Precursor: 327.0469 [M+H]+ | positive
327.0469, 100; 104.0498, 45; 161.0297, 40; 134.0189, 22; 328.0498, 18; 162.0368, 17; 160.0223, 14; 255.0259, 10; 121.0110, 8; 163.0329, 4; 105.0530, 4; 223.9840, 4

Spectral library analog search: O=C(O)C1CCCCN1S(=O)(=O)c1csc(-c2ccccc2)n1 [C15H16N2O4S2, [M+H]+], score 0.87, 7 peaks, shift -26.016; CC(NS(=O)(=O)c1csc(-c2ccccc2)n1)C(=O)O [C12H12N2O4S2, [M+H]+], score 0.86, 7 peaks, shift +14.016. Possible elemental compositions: C7H13F3N2O7S (+0.2 ppm), C13H14N2O4S2 (+0.4 ppm), C13H11F5O2S (-1.1 ppm), C9H14N2O9S (-7.3 ppm), C15H12F2O4S (-8.6 ppm); 107 CHNOPSFCl formulas within 10 ppm. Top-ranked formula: C13H14N2O4S2. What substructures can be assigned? carboxylic acid; sulfonamide; benzene ring; thiazole. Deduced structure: CC(C(=O)O)N(C)S(=O)(=O)c1csc(-c2ccccc2)n1. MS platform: Bruker timsTOF Pro 2. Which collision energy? stepped 20/40/60 eV. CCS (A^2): 169.9.
